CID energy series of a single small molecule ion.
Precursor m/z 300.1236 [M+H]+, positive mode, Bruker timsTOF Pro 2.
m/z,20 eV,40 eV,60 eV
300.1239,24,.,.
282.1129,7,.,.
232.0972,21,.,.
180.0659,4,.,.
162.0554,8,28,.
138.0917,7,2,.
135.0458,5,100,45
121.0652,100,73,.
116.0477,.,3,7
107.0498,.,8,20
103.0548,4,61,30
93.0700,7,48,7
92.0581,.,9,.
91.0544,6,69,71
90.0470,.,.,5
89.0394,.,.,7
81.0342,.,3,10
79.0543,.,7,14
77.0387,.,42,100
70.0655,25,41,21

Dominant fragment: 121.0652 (C8H9O+) at low energy, 77.0387 (C6H5+) at high energy.
fragments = 232.0972 C13H14NO3+; 162.0554 C9H8NO2+; 135.0458 C8H7O2+; 121.0652 C8H9O+; 107.0498 C7H7O+; 103.0548 C8H7+; 93.0700 C7H9+; 91.0544 C7H7+
formula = C17H17NO4
smiles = c1ccoc1C1CCCN1C(=O)Cc1cccc(C(=O)O)c1
